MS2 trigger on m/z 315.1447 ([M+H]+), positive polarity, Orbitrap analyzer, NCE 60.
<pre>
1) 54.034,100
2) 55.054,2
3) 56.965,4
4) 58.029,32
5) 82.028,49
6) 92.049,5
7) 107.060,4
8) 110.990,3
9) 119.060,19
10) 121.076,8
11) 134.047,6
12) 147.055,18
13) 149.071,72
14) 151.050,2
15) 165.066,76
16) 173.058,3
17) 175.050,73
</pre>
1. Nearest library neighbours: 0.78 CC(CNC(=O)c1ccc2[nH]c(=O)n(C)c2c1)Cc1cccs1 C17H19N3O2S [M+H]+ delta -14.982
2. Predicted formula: C16H18N4O3
3. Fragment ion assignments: 175.050 C9H7N2O2+; 165.066 C8H9N2O2+; 149.071 C8H9N2O+; 147.055 C8H7N2O+; 119.060 C7H7N2+; 82.028 C4H4NO+; 58.029 C2H4NO+; 54.034 C3H4N+
4. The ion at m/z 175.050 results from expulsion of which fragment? C7H12N2O
5. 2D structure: CCc1nocc1CN(C)C(=O)c1ccc2[nH]c(=O)n(C)c2c1
